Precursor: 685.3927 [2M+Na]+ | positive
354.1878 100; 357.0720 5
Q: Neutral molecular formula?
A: C17H25N5O2
Q: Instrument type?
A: Bruker timsTOF Pro 2
Q: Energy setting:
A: 40 eV
Q: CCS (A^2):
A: 242.7
